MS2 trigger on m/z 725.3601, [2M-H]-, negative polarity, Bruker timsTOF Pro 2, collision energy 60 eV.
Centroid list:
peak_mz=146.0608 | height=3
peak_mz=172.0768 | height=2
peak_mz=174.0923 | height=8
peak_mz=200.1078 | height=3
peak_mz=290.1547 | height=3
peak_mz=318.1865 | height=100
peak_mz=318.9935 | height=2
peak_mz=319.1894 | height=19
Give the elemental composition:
C23H25NO3
What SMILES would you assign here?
Cc1ccccc1C1CC(N(C(=O)c2ccc(CC(=O)O)cc2)C2CC2)C1
